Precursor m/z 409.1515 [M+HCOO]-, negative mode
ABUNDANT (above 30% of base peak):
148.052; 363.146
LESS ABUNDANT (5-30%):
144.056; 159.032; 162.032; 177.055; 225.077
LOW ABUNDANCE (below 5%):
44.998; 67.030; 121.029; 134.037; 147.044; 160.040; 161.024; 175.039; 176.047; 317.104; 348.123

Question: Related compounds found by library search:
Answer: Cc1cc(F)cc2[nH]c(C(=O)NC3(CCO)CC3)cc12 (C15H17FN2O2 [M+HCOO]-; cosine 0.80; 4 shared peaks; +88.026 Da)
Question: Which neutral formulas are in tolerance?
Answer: C20H20N4O3 (-0.7 ppm), C10H26F2N6O2S2 (+1.7 ppm), C17H29FO3S2 (-2.5 ppm), C17H26F2O4S (+3.6 ppm); 39 CHNOPSFCl formulas within 5 ppm
Question: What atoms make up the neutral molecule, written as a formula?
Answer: C20H20N4O3
Question: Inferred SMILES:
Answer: COc1ccc2c(c1)CC(C(=O)NCc1ccnc(-n3ccnc3)c1)CO2
Question: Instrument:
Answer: Orbitrap ID-X
Question: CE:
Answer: NCE 15/20/60 merged
